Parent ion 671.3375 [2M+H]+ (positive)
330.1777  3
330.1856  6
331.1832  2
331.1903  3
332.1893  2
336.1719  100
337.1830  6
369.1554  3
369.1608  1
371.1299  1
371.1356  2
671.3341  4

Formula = C17H22FN3O3
Instrument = Bruker timsTOF Pro 2
Collision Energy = 20 eV
Ccs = 247.6
